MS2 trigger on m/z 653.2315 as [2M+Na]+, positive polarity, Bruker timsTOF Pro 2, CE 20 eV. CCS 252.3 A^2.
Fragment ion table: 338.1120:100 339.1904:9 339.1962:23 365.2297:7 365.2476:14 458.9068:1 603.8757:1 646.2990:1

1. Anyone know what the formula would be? C16H17N3O4
